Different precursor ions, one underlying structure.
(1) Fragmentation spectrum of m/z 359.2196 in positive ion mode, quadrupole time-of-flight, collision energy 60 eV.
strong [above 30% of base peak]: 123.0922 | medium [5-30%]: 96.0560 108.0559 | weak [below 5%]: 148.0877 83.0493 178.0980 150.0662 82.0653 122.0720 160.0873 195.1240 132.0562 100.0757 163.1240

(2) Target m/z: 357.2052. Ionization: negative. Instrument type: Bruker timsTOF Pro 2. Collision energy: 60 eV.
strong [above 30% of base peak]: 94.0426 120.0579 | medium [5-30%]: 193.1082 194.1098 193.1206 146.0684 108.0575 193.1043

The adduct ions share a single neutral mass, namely 358.2123 from 359.2196 as [M+H]+; 358.2125 from 357.2052 as [M-H]-.
1. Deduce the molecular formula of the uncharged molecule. C18H26N6O2
2. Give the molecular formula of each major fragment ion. from the [M+H]+ precursor, 148.0877 C8H10N3+, 123.0922 C7H11N2+, 108.0559 C5H6N3+, 96.0560 C4H6N3+, 83.0493 C5H7O+
3. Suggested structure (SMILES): Cc1nn(C)c(C)c1CCC(=O)NC1CCOCC1Nc1ccncn1
